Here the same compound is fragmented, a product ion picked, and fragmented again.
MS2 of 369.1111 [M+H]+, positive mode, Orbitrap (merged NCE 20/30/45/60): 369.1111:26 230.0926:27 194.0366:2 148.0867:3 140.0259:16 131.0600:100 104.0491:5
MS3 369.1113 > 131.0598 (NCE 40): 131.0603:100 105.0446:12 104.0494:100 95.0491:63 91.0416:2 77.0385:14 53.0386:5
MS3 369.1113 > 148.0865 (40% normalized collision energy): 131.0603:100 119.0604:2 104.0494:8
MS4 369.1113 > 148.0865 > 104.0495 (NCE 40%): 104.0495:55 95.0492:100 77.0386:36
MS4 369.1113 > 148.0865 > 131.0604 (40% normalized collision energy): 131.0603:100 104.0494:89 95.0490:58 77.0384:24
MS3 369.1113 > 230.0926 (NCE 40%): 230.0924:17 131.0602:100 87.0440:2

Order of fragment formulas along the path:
C19H18ClN4O2+ -(C11H11ClN2O2)-> C8H7N2+
C19H18ClN4O2+ -(C11H8ClNO2)-> C8H10N3+ -(CH4N2)-> C7H6N+
C19H18ClN4O2+ -(C11H8ClNO2)-> C8H10N3+ -(H3N)-> C8H7N2+
C19H18ClN4O2+ -(C7H6ClN)-> C12H12N3O2+
Top-ranked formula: C19H17ClN4O2
Which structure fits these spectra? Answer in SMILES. O=C(NCc1nc2ccccc2[nH]1)C1CC(=O)N(c2ccc(Cl)cc2)C1
